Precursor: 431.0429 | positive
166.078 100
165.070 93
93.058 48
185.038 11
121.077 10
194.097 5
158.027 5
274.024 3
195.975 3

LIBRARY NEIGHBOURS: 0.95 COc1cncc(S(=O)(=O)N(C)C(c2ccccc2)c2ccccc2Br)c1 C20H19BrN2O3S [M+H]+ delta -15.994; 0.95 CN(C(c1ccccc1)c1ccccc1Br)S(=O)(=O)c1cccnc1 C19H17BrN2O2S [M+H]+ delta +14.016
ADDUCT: [M+H]+
FORMULA: C20H19BrN2O2S
FRAGMENTS: 194.097 C14H12N+, 185.038 C7H9N2O2S+, 166.078 C13H10+, 165.070 C13H9+, 93.058 C6H7N+
NAME: N-[(2-bromophenyl)(phenyl)methyl]-N,6-dimethylpyridine-3-sulfonamide
SMILES: Cc1ccc(S(=O)(=O)N(C)C(c2ccccc2)c2ccccc2Br)cn1
INSTRUMENT: Bruker timsTOF Pro 2
COLLISION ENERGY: 60 eV
CCS: 186.3
